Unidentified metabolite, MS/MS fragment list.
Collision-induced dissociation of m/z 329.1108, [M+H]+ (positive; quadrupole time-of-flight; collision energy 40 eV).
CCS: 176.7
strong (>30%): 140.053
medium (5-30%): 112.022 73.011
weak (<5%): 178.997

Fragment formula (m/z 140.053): C7H10NS+. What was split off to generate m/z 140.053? C6H11N3O2S. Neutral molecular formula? C13H20N4O2S2. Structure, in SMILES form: CCC(NS(=O)(=O)c1cnn(C(C)C)c1)c1ncc(C)s1. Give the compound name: N-[1-(5-methyl-1,3-thiazol-2-yl)propyl]-1-(propan-2-yl)-1H-pyrazole-4-sulfonamide.
